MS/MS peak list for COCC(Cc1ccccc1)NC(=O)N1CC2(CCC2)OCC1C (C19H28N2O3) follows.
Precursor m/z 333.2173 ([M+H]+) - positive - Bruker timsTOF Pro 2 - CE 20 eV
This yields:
strong (>30%): 142.1231 [C8H16NO+] 168.1023 [C9H14NO2+] 301.1916 [C18H25N2O2+] 333.2179 [C19H29N2O3+]
medium (5-30%): 84.0451 [C4H6NO+] 85.0656 [C5H9O+]
weak (<5%): 67.0551 [C5H7+]
